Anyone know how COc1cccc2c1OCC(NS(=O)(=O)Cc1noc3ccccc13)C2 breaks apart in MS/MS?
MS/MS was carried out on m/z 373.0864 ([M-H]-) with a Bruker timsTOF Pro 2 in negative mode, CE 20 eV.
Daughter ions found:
strong (>30%): 309.124 373.086 [C18H17N2O5S-]
medium (5-30%): 118.030 [C7H4NO-] 134.061 [C8H8NO-] 173.073 177.080 [C10H11NO2-] 189.067 292.098 294.101 325.120
weak (<5%): 119.051 [C8H7O-] 131.061 136.053 [C8H8O2-] 174.056 206.082 266.095 277.075 281.119 282.114 297.124
Ion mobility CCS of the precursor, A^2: 186.5
